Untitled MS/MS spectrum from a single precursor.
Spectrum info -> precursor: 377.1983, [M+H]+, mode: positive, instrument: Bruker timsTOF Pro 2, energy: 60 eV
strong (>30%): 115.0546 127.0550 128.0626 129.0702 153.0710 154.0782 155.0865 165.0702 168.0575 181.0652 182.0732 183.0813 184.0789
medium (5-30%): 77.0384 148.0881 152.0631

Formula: C22H24N4O2
Smiles: Cn1cc(C2NC(=O)CCC2NCc2cccc(Oc3ccccc3)c2)cn1
